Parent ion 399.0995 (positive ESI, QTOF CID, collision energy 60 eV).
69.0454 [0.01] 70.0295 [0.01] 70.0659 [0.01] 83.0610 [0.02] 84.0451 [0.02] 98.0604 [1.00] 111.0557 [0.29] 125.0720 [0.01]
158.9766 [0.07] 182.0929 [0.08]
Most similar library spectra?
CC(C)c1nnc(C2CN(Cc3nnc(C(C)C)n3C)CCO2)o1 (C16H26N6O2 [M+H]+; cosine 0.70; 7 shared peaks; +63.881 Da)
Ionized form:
[M+H]+
Which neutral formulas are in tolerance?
C15H25Cl2N2O4P (-1.7 ppm), C17H20Cl2N4O3 (+2.5 ppm), C16H19F5N2S2 (+3.1 ppm), C16H17F2N4O4P (-8.4 ppm); 217 CHNOPSFCl formulas within 10 ppm
Candidate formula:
C17H20Cl2N4O3
Main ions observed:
182.0929 C8H12N3O2+; 158.9766 C7H5Cl2+; 111.0557 C5H7N2O+; 98.0604 C5H8NO+
Give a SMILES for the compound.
Cc1nnc(C2CN(CC(=O)N(C)Cc3cc(Cl)cc(Cl)c3)CCO2)o1
Which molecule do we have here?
N-[(3,5-dichlorophenyl)methyl]-N-methyl-2-[2-(5-methyl-1,3,4-oxadiazol-2-yl)morpholin-4-yl]acetamide
